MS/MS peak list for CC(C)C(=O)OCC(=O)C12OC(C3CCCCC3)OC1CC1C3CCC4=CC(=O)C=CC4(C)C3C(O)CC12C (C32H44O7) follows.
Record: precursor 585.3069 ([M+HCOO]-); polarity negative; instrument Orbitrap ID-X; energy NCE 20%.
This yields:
44.998 25
339.159 100
427.211 7
